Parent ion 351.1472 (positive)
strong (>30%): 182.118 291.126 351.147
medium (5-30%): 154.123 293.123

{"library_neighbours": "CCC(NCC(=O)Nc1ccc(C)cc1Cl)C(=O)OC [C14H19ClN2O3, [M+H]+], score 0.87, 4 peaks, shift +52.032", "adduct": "[M+H]+", "candidate_formulas": "C18H23ClN2O3 (+0.6 ppm), C14H24FN2O5P (-2.2 ppm), C19H18N4O3 (+5.8 ppm), C12H25ClF2N2O5 (-5.9 ppm), C13H23FN4O4S (-7.1 ppm); 72 CHNOPSFCl formulas within 10 ppm", "formula": "C18H23ClN2O3", "precursor_ion": "C18H24ClN2O3+", "fragments": "291.126 C16H20ClN2O+, 182.118 C10H16NO2+, 154.123 C9H16NO+", "smiles": "COC(=O)C1C2CCCC2CN1CC(=O)Nc1ccc(Cl)cc1C", "instrument": "Bruker timsTOF Pro 2", "collision_energy": "20 eV", "ccs": "185.5"}
